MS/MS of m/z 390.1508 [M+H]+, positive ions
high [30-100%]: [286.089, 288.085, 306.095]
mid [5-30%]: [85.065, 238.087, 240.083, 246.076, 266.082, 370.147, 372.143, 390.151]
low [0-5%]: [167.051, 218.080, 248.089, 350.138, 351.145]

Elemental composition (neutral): C18H22F3NO5. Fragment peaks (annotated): 372.143 C18H21F3NO4+, 370.147 C18H22F2NO5+, 306.095 C13H15F3NO4+, 288.085 C13H13F3NO3+, 286.089 C13H14F2NO4+, 246.076 C13H12NO4+, 240.083 C12H12F2NO2+, 85.065 C5H9O+. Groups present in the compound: carboxylic acid, amide, benzene ring, trifluoromethyl. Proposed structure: CC(Oc1ccccc1C(F)(F)F)C(=O)N(CCC(=O)O)C1CCOCC1. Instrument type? Bruker timsTOF Pro 2. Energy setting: 20 eV. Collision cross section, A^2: 181.8.
